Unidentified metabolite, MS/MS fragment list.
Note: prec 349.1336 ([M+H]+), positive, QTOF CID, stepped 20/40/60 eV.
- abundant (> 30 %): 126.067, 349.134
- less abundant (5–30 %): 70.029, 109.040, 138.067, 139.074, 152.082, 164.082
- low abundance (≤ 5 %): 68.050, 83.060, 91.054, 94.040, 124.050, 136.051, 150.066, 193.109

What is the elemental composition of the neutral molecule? C16H20N4O3S
Propose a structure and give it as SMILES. COc1ccnc(N2CCN(S(=O)(=O)c3cccc(C)c3)CC2)n1
